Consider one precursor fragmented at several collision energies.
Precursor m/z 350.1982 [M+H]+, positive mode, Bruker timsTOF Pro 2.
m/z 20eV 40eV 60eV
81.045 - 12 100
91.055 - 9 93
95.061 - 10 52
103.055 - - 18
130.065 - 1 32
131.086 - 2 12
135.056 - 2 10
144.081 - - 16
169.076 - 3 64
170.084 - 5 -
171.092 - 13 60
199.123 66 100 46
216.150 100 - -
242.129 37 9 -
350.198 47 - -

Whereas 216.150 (C13H18N3+) is the most intense fragment under gentle conditions, 81.045 (C4H5N2+) prevails under harsh ones.
fragments: 242.129 C14H16N3O+; 216.150 C13H18N3+; 199.123 C13H15N2+; 135.056 C7H7N2O+; 103.055 C8H7+; 95.061 C5H7N2+; 91.055 C7H7+; 81.045 C4H5N2+
formula: C20H23N5O
name: 3-{[1-(3-phenylpropyl)-1H-imidazol-2-yl]methyl}-1-[(pyridin-3-yl)methyl]urea
smiles: O=C(NCc1cccnc1)NCc1nccn1CCCc1ccccc1
